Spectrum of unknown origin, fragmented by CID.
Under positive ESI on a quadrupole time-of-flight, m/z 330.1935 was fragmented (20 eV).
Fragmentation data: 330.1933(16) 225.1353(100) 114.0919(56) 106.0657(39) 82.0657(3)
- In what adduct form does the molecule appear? [M+H]+
- Composition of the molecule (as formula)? C17H23N5O2
- Structure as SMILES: COC1CC(C(=O)Nc2ccn(CCc3ccncc3)n2)N(C)C1
